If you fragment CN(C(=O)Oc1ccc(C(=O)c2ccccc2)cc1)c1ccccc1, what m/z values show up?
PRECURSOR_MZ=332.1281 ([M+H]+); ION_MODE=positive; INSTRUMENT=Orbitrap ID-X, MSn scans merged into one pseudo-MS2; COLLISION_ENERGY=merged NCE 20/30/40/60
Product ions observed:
<peaks>
(51.023,48)
(53.039,4)
(65.038,6) (C5H5+)
(77.038,53) (C6H5+)
(78.046,3) (C6H6+)
(79.054,14) (C6H7+)
(91.042,3) (C6H5N+)
(93.033,3) (C6H5O+)
(95.049,34) (C6H7O+)
(106.065,100) (C7H8N+)
(119.036,3) (C7H5NO+)
(134.060,79) (C8H8NO+)
(160.050,3)
(188.082,6)
(203.105,3)
</peaks>
